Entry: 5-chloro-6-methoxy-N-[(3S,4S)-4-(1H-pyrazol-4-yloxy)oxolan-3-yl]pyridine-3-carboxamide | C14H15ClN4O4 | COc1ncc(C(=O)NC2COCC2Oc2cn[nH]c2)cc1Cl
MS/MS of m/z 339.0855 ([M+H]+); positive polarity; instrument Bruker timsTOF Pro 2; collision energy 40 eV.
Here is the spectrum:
picco 170.001: 100 "C7H5ClNO2+"
picco 142.006: 16 "C6H5ClNO+"
picco 114.011: 7 "C5H5ClN+"
picco 239.059: 6 "C11H12ClN2O2+"
picco 128.975: 5
picco 72.984: 4
picco 107.061: 3 "C6H7N2+"
picco 126.983: 2
